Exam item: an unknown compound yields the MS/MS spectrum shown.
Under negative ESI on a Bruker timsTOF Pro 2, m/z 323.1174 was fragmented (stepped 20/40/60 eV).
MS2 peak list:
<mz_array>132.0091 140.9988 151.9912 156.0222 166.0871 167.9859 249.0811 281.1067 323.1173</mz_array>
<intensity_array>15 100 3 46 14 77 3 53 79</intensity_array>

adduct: [M-H]-
neutral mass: 324.1241
precursor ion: C16H20ClN2O3-
fragments: 281.1067 C14H18ClN2O2-, 167.9859 C7H3ClNO2-, 166.0871 C9H12NO2-, 156.0222 C7H7ClNO-, 132.0091 C7H2NO2-
neutral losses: C2H2O (ketene) to 281.1067
formula: C16H21ClN2O3
rdbe: 7
groups: amide; methoxy; benzene ring; aryl chloride
smiles: COc1ccc(Cl)cc1NC(=O)C(NC(C)=O)C1CCCC1
